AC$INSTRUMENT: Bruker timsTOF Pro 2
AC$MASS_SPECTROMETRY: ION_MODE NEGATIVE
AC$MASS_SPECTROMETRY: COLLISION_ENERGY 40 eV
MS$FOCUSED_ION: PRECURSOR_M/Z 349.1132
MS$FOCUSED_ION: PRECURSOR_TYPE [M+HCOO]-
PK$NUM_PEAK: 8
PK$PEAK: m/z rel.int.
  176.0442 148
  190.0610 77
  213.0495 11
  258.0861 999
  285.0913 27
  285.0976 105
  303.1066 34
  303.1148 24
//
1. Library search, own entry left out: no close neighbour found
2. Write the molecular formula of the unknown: C12H15F3N4O2
3. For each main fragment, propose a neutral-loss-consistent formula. 303.1066 C12H14F3N4O2-; 285.0976 C12H12F3N4O-; 258.0861 C11H11F3N3O-; 190.0610 C9H8N3O2-; 176.0442 C6H5F3N3-
4. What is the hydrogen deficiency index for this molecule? 6
5. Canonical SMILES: c1(N2CCCC(O)(C(N)=O)C2)nc(C)cc(C(F)(F)F)n1
6. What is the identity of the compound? 3-hydroxy-1-[4-methyl-6-(trifluoromethyl)pyrimidin-2-yl]piperidine-3-carboxamide
